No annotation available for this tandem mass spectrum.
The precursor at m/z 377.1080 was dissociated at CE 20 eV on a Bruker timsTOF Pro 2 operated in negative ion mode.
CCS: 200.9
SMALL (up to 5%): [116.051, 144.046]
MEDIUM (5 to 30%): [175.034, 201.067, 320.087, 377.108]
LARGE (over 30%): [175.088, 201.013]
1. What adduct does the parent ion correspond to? [M-H]-
2. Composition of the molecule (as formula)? C20H18N4O2S
3. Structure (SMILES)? CNC(=O)C1Cc2ccccc2N1C(=O)Cc1csc(-c2cccnc2)n1
4. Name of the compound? N-methyl-1-{2-[2-(pyridin-3-yl)-1,3-thiazol-4-yl]acetyl}-2,3-dihydro-1H-indole-2-carboxamide
